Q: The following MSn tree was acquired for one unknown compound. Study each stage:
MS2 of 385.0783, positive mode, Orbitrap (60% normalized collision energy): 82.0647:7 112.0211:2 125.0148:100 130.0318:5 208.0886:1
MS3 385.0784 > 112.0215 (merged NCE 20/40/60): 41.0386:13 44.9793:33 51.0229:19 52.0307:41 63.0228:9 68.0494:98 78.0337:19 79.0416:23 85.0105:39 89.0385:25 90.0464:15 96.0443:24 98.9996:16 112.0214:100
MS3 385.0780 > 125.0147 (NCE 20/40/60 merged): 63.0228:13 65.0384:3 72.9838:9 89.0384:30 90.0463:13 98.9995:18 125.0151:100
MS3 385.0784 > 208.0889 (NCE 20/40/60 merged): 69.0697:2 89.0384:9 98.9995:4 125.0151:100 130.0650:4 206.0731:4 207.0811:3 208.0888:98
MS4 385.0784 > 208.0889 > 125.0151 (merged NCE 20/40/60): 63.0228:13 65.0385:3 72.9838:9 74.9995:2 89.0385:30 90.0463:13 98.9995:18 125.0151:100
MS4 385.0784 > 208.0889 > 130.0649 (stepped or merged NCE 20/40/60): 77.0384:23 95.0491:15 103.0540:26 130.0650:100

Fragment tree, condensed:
C17H19ClFN2O3S+ -(C12H13ClFNO3)-> C5H6NS+
{"adduct": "[M+H]+", "formula": "C17H18ClFN2O3S", "smiles": "O=S(=O)(Cc1cccc(Cl)c1)N1CCC(COc2ccc(F)cn2)C1"}
